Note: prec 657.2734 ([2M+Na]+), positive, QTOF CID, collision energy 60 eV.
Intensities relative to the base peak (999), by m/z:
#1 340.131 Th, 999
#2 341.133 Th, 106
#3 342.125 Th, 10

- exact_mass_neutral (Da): 317.1409
- Chemical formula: C13H23N3O4S
- Which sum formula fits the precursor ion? C26H46N6NaO8S2+
